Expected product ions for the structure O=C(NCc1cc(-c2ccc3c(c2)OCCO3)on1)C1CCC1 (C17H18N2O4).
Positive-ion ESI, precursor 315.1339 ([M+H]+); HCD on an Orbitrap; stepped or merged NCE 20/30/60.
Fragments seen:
mz abundance
55.054 93
83.049 22
84.081 6
163.039 6
188.071 11
233.092 100
297.124 12
315.134 14
